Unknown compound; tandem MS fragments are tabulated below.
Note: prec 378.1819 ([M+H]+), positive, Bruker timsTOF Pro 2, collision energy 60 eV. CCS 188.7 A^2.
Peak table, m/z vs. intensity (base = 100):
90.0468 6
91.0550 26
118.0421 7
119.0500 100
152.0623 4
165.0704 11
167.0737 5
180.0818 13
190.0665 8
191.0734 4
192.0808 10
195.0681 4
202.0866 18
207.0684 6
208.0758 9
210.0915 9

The [M+H]+ assignment implies a neutral mass of 378.1819 - 1.0073 = 377.1746 Da.
At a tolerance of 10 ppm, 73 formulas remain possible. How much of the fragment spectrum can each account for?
C15H23N9OS 0.0 ppm, 94%
C22H23N3O3 +1.8 ppm, 100%
C12H21F2N9O3 +2.9 ppm, 92%
C16H24N7O2P +4.5 ppm, 97%
Top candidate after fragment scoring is C22H23N3O3 at +1.8 ppm with RDBE 13.
Breaking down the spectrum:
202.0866 C12H12NO2+, loss of C10H12N2O
192.0808 C14H10N+, loss of C8H14N2O3
180.0818 C13H10N+, loss of C9H14N2O3
119.0500 C8H7O+, loss of C14H17N3O2
91.0550 C7H7+, loss of C15H17N3O3; benzyl/tropylium
Portions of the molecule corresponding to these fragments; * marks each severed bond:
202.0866 *C(=O)c1cccc(CN2CCCC2=O)c1
119.0500 *Cc1cccc(C(*)=O)c1
91.0550 *Cc1cccc(*)c1
Identified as O=C(Nc1cccc(C(=O)NC2CC2)c1)c1cccc(CN2CCCC2=O)c1 (molecular formula C22H23N3O3).
